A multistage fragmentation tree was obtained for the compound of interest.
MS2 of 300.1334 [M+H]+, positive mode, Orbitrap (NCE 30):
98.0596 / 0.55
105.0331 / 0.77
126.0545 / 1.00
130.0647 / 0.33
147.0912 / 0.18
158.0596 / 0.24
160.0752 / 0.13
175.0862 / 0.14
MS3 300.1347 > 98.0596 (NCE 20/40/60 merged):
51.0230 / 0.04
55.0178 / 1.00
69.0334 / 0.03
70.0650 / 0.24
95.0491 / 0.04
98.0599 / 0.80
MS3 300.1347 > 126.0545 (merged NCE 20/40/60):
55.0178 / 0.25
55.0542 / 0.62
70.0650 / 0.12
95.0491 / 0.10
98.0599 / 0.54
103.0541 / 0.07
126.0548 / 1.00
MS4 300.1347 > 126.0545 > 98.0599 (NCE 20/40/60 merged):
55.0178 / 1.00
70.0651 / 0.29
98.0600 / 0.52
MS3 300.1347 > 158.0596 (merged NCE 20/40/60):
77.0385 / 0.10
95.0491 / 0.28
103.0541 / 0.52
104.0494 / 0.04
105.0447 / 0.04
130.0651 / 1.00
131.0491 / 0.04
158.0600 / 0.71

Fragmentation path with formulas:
C16H18N3O3+ -(C11H10N2O2)-> C5H8NO+
C16H18N3O3+ -(C10H10N2O)-> C6H8NO2+ -(CO)-> C5H8NO+
C16H18N3O3+ -(C6H10N2O2)-> C10H8NO+
{"formula": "C16H17N3O3", "smiles": "Cc1noc(-c2ccccc2)c1NC(=O)C1CCNC(=O)C1"}
